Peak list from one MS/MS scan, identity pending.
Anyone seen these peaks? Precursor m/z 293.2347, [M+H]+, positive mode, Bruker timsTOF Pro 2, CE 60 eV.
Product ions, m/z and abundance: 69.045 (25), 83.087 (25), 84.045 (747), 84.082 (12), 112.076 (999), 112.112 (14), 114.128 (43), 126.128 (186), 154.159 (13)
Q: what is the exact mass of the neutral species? 292.2263. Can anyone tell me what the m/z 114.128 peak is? C7H16N+. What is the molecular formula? C16H28N4O. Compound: N-[3-(3,5-dimethylpiperidin-1-yl)propyl]-3-(1H-pyrazol-1-yl)propanamide. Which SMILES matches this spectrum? c1ccnn1CCC(=O)NCCCN1CC(C)CC(C)C1.
